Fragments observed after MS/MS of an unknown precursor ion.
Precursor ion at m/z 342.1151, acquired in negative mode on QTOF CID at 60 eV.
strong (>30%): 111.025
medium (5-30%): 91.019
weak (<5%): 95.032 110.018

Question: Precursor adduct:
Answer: [M-H]-
Question: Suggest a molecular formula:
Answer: C19H18FNO4
Question: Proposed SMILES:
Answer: O=C(O)c1cccc(C(=O)N2CCC(Oc3ccc(F)cc3)CC2)c1
